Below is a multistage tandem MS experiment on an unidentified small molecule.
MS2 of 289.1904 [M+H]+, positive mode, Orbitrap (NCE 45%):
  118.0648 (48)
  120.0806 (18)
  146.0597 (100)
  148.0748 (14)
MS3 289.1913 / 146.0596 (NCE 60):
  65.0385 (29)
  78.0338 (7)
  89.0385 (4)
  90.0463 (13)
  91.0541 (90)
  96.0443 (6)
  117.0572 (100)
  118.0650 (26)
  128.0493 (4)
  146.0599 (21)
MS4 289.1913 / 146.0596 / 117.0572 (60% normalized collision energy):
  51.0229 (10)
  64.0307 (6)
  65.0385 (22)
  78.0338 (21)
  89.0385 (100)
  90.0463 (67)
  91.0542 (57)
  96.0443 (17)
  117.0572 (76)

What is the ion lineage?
C17H25N2O2+, minus C8H17NO gives C9H8NO+, minus CHO gives C8H7N+
1. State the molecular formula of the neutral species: C17H24N2O2
2. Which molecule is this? [1-(2-cyclopropylpyridine-3-carbonyl)-3-propylpyrrolidin-3-yl]methanol
3. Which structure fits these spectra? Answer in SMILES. CCCC1(CO)CCN(C(=O)c2cccnc2C2CC2)C1
